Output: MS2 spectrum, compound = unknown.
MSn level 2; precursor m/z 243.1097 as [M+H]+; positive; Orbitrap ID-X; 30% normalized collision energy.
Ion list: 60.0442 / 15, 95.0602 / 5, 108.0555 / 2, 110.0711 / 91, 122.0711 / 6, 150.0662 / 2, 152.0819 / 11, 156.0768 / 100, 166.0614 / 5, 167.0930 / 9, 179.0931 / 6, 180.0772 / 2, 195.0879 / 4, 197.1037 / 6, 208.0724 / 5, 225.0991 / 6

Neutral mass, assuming [M+H]+: 243.1097 - 1.0073 = 242.1024 Da.
Formula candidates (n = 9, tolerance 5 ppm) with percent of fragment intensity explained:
C6H15FN4O5 -0.9 ppm, 6%
C9H14N4O4 +3.8 ppm, 65%
C7H16F2N4OS +4.7 ppm, 9%
Note: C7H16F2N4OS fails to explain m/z 156.0768, but C9H14N4O4 accounts for it as C6H10N3O2+.
C9H14N4O4 explains the most fragment signal, so it is taken as the formula (+3.8 ppm, 5 rings plus double bonds).
Identify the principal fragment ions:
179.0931 C8H11N4O+, loss of CH4O3
167.0930 C7H11N4O+, loss of C2H4O3
156.0768 C6H10N3O2+, loss of a serine residue (C3H5NO2)
152.0819 C7H10N3O+, loss of C2H5NO3
122.0711 C6H8N3+, loss of C3H7NO4
110.0711 C5H8N3+, loss of C4H7NO4; histidine immonium
60.0442 C2H6NO+, loss of C7H9N3O3
Fragment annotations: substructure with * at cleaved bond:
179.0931 *CC(N)C(=O)NC(*)Cc1cnc[nH]1
167.0930 *C(Cc1cnc[nH]1)NC(=O)C(*)N
156.0768 *NC(Cc1cnc[nH]1)C(=O)O
110.0711 *NC(*)Cc1cnc[nH]1
We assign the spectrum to Ser-His, formula C9H14N4O4, SMILES NC(CO)C(=O)NC(Cc1cnc[nH]1)C(=O)O.
Likely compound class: Carboxylic acids and derivatives / Amino acids, peptides, and analogues
